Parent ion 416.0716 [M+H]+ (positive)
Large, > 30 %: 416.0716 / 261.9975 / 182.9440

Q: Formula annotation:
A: C18H18BrN5O2
Q: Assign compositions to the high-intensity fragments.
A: 261.9975 C11H9BrN3+; 182.9440 C7H4BrO+
Q: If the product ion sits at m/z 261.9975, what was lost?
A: C7H10N2O2
Q: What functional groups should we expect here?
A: amide; benzene ring; pyrazole; pyrimidine; aryl bromide
Q: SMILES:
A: CCCc1cc(=O)nc(-n2nc(C)cc2NC(=O)c2ccccc2Br)[nH]1
Q: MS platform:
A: Orbitrap ID-X
Q: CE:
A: NCE 20
